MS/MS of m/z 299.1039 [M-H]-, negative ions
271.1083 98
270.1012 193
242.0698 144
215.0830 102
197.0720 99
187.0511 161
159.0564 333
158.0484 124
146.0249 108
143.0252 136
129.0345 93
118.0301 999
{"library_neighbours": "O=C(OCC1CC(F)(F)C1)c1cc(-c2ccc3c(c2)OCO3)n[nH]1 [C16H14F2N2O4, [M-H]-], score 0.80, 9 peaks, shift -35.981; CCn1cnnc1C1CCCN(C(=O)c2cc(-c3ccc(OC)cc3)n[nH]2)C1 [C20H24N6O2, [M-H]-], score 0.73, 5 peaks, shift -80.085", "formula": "C16H16N2O4", "precursor_ion": "C16H15N2O4-", "fragments": "270.1012 C15H14N2O3-, 242.0698 C13H10N2O3-, 215.0830 C12H11N2O2-, 187.0511 C10H7N2O2-, 159.0564 C9H7N2O-, 158.0484 C9H6N2O-, 146.0249 C8H4NO2-, 143.0252 C8H3N2O-", "smiles": "O=C(OCC1CCC1)c1cc(-c2ccc3c(c2)OCO3)n[nH]1", "instrument": "Bruker timsTOF Pro 2", "collision_energy": "40 eV", "ccs": "179.3"}
